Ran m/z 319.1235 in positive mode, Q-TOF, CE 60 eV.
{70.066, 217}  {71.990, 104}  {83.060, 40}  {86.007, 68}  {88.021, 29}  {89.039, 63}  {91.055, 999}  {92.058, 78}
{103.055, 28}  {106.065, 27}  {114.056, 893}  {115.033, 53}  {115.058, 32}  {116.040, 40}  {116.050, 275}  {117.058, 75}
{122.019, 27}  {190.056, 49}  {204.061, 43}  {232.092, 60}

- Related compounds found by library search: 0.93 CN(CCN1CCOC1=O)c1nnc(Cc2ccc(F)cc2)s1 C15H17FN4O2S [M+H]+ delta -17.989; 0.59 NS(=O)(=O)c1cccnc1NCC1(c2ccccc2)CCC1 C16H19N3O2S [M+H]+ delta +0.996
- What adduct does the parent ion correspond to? [M+H]+
- Formulas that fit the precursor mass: C15H18N4O2S (+3.7 ppm), C12H24F2O3S2 (+8.6 ppm), C11H22Cl2F2N4 (-8.6 ppm), C10H23ClN2O7 (-9.9 ppm); 58 CHNOPSFCl formulas within 10 ppm
- Give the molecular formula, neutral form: C15H18N4O2S
- Report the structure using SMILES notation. n1nc(Cc2ccccc2)sc1N(C)CCN1CCOC1=O
